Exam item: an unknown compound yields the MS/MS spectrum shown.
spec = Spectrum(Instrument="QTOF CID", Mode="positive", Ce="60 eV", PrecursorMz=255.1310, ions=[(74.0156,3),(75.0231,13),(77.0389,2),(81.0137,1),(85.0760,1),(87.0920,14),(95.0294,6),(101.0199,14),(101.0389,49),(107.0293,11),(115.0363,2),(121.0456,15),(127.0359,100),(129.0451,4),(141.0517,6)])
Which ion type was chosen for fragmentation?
[M+H]+
Neutral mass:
254.1231
Which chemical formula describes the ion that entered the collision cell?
C13H17F2N2O+
Determine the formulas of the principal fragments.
127.0359 C7H5F2+; 107.0293 C7H4F+; 101.0389 C8H5+; 87.0920 C4H11N2+; 75.0231 C6H3+
The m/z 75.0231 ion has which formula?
C6H3+
Product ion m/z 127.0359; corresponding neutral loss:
C6H12N2O
Are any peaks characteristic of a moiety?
77.0389 = phenyl
Which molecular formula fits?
C13H16F2N2O
In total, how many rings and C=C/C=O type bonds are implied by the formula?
6
Which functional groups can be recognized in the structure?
amide; secondary amine; benzene ring; piperazine; aryl fluoride
2D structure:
O=C(CCc1ccc(F)cc1F)N1CCNCC1
